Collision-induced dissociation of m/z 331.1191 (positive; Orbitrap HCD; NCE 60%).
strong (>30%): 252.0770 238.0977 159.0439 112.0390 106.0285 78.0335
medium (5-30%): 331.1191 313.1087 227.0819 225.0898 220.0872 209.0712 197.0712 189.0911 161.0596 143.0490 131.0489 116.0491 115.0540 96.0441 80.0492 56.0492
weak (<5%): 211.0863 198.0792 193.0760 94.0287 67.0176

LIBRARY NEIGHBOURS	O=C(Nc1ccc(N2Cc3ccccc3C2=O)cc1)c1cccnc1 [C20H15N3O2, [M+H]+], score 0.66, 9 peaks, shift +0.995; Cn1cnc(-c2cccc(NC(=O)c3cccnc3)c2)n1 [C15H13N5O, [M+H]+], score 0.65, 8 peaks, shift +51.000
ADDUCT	[M+H]+
FORMULA	C19H14N4O2
SMILES	Cc1cc(-c2nc3ncccc3o2)ccc1NC(=O)c1cccnc1
